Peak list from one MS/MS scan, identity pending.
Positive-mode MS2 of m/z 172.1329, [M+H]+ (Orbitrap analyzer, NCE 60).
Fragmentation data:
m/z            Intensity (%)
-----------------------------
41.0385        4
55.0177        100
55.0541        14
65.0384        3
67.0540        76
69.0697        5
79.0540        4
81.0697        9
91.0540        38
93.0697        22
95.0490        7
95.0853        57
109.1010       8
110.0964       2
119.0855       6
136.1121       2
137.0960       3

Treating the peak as [M+H]+ leaves a neutral of 172.1329 - 1.0073 = 171.1256 Da.
There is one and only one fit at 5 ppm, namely C9H17NO2 (error -1.8 ppm, RDBE 2).
Subformula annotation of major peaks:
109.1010 C8H13+, loss of CH5NO2
95.0853 C7H11+, loss of C2H7NO2
93.0697 C7H9+, loss of C2H9NO2
81.0697 C6H9+, loss of C3H9NO2
67.0540 C5H7+, loss of C4H11NO2
55.0541 C4H7+, loss of C5H11NO2
55.0177 C3H3O+, loss of C6H15NO
Substructures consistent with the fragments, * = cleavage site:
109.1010 *CC1(C*)CCCCC1
81.0697 *C1(*)CCCCC1
67.0540 *CCCCC*
Record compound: gabapentin [C9H17NO2] NCC1(CC(=O)O)CCCCC1
